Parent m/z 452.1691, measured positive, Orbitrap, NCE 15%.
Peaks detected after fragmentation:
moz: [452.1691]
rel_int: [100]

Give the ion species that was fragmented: [M+H]+
Formula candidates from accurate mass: C24H20F3N5O (-0.4 ppm), C21H26F5NO2S (+3.1 ppm), C26H29NO2S2 (-4.8 ppm); 101 CHNOPSFCl formulas within 5 ppm
Composition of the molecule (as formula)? C24H20F3N5O
